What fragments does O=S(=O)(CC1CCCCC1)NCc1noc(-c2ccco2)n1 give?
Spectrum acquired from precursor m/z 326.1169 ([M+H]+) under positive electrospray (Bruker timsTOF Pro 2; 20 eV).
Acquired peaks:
95.0138; 4 / 95.0861; 48 C7H11+ / 97.1021; 44 C7H13+ / 126.1284; 10 / 137.0353; 11 C6H5N2O2+ / 165.0535; 5 / 166.0617; 38 C7H8N3O2+ / 190.0908; 5 C8H16NO2S+ / 212.0135; 9 C7H6N3O3S+ / 326.1183; 100 C14H20N3O4S+
CCS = 176.4
